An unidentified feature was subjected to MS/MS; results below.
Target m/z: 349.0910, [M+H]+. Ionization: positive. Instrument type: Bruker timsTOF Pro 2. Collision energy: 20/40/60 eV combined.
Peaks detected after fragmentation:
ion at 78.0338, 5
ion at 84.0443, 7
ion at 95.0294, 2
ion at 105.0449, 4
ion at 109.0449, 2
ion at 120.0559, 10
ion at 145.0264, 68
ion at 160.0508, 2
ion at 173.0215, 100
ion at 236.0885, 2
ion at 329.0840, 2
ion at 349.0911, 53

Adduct [M+H]+ -> M = 349.0910 - 1.0073 = 348.0837 Da
formula_candidates=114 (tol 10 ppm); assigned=C16H11F3N4O2; error=+0.9 ppm; rdbe=12
Top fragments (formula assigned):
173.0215 C8H4F3O+, loss of C8H8N4O
145.0264 C7H4F3+, loss of C9H8N4O2
120.0559 C6H6N3+, loss of C10H6F3NO2
78.0338 C5H4N+, loss of C11H8F3N3O2
Fragment-to-structure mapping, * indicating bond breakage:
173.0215 *C(=O)c1cccc(C(F)(F)F)c1
145.0264 *c1cccc(C(F)(F)F)c1
78.0338 *c1ccccn1
Match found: C16H11F3N4O2 / O=C(NCc1nc(-c2ccccn2)no1)c1cccc(C(F)(F)F)c1
